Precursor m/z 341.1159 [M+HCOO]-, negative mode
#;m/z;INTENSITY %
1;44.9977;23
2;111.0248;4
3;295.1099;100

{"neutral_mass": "296.1172", "formula": "C14H17FN2O4", "smiles": "NC(=O)C1(O)CCN(C(=O)COc2ccccc2F)CC1", "instrument": "Orbitrap ID-X", "collision_energy": "15% (normalized)"}
